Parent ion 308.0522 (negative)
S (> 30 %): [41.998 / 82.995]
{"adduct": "[M-H]-", "candidate_formulas": "C15H16ClNO2S (+1.5 ppm), C14H16NO3PS (+2.0 ppm), C10H11ClF3N5O (-3.1 ppm); 30 CHNOPSFCl formulas within 5 ppm", "formula": "C15H16ClNO2S", "precursor_ion": "C15H15ClNO2S-", "fragments": "82.995 C4H3S-; 41.998 CNO-", "diagnostic_ions": "41.998 = cyanate", "rdbe": "8", "smiles": "O=C(CCc1cccc(Cl)c1)NCC(O)c1cccs1", "instrument": "Orbitrap ID-X", "collision_energy": "NCE 60"}
